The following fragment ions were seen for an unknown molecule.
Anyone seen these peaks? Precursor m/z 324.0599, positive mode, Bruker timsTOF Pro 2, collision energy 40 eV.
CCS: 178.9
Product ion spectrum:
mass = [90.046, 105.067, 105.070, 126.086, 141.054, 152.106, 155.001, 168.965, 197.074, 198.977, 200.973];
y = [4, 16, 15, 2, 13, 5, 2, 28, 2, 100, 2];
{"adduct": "[M+H-H2O]+", "neutral_mass": "341.0627", "precursor_ion": "C15H19BrNO2+", "fragments": "198.977 C8H8BrO+; 168.965 C7H6Br+; 152.106 C9H14NO+; 105.070 C8H9+; 90.046 C7H6+", "formula": "C15H20BrNO3", "rdbe": "6", "groups": "amide; alcohol; methoxy; benzene ring; aryl bromide", "smiles": "COc1cc(Br)cc(CNC(=O)CC2(O)CCCC2)c1"}
